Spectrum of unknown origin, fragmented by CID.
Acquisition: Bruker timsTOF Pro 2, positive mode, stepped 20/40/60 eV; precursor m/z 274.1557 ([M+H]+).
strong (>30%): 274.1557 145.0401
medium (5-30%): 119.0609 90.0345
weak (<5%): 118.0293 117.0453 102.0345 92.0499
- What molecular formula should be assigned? C15H19N3O2
- What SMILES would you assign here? C(C)(NC(=O)C(=O)Nc1ccc(C#N)cc1)C(C)(C)C
